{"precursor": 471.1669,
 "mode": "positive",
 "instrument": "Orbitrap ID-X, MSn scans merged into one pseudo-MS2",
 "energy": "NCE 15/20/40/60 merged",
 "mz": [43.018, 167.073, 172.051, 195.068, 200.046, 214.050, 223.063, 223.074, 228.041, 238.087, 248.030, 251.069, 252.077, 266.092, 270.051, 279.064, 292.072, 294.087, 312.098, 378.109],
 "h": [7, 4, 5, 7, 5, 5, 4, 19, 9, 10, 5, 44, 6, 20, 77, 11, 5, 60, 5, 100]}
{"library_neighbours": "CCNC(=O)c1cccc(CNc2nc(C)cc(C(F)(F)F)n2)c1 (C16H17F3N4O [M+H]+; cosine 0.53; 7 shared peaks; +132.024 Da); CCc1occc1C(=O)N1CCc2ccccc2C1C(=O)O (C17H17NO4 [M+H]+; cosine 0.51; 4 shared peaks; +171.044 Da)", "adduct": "[M+H]+", "neutral_mass": "470.1590", "formula": "C26H22N4O5", "groups": "amide; methoxy; benzene ring; pyrazole", "smiles": "COc1ccc(C2CC(c3c(O)cc(C)oc3=O)=Nc3c(C(=O)Nc4ccccc4)cnn32)cc1"}
